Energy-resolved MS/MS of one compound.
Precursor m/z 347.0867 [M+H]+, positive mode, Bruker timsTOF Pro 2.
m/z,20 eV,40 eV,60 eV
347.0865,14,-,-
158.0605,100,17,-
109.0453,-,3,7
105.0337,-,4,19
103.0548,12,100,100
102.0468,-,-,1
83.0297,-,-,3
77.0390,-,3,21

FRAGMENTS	158.0605 C10H8NO+, 77.0390 C6H5+
FORMULA	C17H15FN2O3S
SMILES	Cc1ccc(F)cc1S(=O)(=O)NCc1ncc(-c2ccccc2)o1
